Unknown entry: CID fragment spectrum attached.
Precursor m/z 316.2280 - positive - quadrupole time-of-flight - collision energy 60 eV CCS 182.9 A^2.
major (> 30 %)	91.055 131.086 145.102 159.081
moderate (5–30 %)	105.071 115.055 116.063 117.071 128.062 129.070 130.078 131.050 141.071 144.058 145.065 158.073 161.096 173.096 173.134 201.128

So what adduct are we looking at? [M+H]+
What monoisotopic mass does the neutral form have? 315.2198
Propose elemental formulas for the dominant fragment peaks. 159.081 C11H11O+; 145.102 C11H13+; 144.058 C10H8O+; 141.071 C11H9+; 131.086 C10H11+; 129.070 C10H9+; 117.071 C9H9+; 91.055 C7H7+
Which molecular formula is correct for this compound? C20H29NO2
Deduced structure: OC1CCC(NC2CCCOc3cc4c(cc32)CCCC4)CC1
